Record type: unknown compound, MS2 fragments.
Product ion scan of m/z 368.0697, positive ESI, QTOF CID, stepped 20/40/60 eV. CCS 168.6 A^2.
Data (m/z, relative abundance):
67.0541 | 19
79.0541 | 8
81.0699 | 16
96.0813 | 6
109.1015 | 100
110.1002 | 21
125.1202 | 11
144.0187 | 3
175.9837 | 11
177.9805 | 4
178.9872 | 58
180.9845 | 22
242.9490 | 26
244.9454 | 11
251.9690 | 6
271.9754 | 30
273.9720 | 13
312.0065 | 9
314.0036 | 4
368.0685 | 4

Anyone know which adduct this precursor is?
[M+H-H2O]+
Ion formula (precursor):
C15H18ClF3NO2S+
What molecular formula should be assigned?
C15H19ClF3NO3S
How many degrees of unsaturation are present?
5
What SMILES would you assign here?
CC(C)C(O)C1(CNS(=O)(=O)c2ccc(Cl)cc2C(F)(F)F)CC1
